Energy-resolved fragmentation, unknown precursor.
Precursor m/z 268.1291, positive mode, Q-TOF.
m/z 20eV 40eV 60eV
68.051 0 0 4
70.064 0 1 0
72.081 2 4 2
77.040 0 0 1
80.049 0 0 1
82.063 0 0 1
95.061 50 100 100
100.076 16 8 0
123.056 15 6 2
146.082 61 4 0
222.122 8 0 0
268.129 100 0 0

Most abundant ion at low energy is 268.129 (C12H18N3O4+); at high energy it is 95.061 (C5H7N2+).
Adduct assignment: [M+H]+
Predicted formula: C12H17N3O4
Structure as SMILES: CC1CN(C(=O)Cc2cnn(C)c2)CC(C(=O)O)O1
What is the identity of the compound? rac-(2R,6R)-6-methyl-4-[2-(1-methyl-1H-pyrazol-4-yl)acetyl]morpholine-2-carboxylic acid
